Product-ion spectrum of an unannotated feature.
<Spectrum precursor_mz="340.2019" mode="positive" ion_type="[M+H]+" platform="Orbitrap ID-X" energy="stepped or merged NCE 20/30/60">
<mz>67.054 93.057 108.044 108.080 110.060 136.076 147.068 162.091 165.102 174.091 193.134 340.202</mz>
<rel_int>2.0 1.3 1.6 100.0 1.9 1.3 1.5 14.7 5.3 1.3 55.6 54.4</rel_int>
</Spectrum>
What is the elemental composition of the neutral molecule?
C20H25N3O2
Structure, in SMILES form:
COc1ccc2c(ccn2CCCNC(=O)Cn2c(C)ccc2C)c1
